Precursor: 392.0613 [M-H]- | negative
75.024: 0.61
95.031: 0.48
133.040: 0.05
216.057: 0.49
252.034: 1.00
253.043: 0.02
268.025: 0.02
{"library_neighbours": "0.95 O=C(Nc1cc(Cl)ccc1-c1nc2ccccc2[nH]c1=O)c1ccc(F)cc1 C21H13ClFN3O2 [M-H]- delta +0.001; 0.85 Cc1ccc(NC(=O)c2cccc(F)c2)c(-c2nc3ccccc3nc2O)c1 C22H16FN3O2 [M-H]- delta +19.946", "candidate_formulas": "C11H24NO8PS2 (+1.2 ppm), C21H13ClFN3O2 (+1.4 ppm), C14H15N7O3S2 (+2.0 ppm); 179 CHNOPSFCl formulas within 10 ppm", "formula": "C21H13ClFN3O2", "fragments": "252.034 C14H7ClN3-, 216.057 C14H6N3-, 95.031 C6H4F-, 75.024 C6H3-", "smiles": "O=C(Nc1ccc(Cl)cc1-c1nc2ccccc2nc1O)c1ccc(F)cc1", "instrument": "Bruker timsTOF Pro 2", "collision_energy": "60 eV", "ccs": "190.9"}
